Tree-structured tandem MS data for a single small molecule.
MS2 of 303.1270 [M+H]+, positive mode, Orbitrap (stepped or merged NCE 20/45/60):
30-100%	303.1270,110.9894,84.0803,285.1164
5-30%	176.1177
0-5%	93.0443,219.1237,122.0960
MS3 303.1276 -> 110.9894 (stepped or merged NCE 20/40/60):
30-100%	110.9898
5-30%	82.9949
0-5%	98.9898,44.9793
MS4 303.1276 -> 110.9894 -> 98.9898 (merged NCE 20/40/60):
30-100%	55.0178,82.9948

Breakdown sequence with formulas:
C15H19N4OS+ -(C10H16N4)-> C5H3OS+ -(C)-> C4H3OS+
FORMULA: C15H18N4OS
SMILES: O=C(NCc1nccc(N2CCCCC2)n1)c1cccs1
